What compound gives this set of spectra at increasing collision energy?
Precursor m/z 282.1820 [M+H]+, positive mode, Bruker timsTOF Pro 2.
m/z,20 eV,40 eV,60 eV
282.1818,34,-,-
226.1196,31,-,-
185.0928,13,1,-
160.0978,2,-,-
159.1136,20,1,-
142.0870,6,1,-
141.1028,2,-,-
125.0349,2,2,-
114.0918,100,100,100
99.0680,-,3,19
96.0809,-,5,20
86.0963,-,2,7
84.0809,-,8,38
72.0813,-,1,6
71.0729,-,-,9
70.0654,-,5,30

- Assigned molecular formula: C14H23N3O3
- Structure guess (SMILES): CC1CN(CC(=O)Nc2cc(C(C)(C)C)no2)CCO1
- Name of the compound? N-(3-tert-butyl-1,2-oxazol-5-yl)-2-(2-methylmorpholin-4-yl)acetamide
